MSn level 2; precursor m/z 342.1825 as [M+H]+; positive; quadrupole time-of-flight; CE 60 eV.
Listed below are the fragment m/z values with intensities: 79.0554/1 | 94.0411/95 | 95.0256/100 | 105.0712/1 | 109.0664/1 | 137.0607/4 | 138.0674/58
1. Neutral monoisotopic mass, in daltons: 341.1739
2. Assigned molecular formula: C19H23N3O3
3. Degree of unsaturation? 10
4. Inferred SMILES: COc1ccc2c(c1)OCCN(C(=O)c1ccnn1C1CCCC1)C2
